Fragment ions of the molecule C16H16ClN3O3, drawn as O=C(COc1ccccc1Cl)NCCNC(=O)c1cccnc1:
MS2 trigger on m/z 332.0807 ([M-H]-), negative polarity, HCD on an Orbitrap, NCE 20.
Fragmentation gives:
332.079 : 8 "C16H15ClN3O3-"
274.074 : 18
231.032 : 2
184.016 : 22
136.040 : 22
126.995 : 14 "C6H4ClO-"
122.024 : 100
